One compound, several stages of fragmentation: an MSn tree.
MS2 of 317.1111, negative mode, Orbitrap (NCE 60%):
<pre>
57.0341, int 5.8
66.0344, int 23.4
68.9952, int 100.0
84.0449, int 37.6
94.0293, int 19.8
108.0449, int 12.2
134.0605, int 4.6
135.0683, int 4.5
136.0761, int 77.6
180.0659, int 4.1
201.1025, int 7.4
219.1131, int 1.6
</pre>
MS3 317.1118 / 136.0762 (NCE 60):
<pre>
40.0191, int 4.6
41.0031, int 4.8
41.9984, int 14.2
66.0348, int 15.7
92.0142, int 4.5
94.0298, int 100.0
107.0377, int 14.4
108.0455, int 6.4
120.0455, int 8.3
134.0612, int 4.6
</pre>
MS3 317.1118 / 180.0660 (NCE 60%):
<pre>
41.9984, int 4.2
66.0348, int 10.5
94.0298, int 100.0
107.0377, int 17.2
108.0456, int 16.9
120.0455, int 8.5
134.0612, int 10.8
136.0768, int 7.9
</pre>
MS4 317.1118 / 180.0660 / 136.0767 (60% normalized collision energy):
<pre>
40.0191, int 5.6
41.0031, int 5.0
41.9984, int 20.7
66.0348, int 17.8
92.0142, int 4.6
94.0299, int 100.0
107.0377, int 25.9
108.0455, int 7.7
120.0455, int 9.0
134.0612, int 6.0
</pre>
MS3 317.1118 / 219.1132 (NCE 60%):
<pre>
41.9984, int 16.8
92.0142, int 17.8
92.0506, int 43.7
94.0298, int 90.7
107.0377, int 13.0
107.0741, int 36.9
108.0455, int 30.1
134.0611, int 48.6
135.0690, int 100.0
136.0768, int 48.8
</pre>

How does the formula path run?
C14H16F3N2O3-, minus C6H6F3NO2 gives C8H10NO-
C14H16F3N2O3-, minus C2HF3O gives C12H15N2O2-
{"adduct": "[M-H]-", "formula": "C14H17F3N2O3", "smiles": "CC(C)c1ccc(C(=O)N2CCOC(C(F)(F)F)C2)c(=O)[nH]1"}
